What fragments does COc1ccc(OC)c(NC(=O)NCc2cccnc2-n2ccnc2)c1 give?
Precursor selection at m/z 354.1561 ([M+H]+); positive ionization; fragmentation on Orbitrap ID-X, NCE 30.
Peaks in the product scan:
| m/z | rel. int. | ion |
|---|---|---|
| 108.044 | 2 | C6H6NO+ |
| 139.063 | 5 | C7H9NO2+ |
| 151.087 | 4 | C8H11N2O+ |
| 154.086 | 24 | C8H12NO2+ |
| 158.071 | 14 | C9H8N3+ |
| 175.098 | 20 | C9H11N4+ |
| 201.077 | 100 | C10H9N4O+ |
| 354.156 | 9 | C18H20N5O3+ |
